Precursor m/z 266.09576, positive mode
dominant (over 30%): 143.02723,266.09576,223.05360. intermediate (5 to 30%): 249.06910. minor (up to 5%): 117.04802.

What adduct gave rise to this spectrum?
[M+H]+
Neutral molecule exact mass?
265.0885
Candidate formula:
C12H15N3O2S
Determine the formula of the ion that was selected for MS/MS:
C12H16N3O2S+
Which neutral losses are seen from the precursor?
H3N (ammonia) to 249.06910
Functional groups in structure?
amide; methoxy; thioether; benzene ring
Structure, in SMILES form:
COc1ccc(NC(=O)CSC2=NCCN2)cc1
Name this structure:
2-(4,5-dihydro-1H-imidazol-2-ylsulfanyl)-N-(4-methoxyphenyl)acetamide
Instrument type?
Orbitrap ID-X
CE:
NCE 20
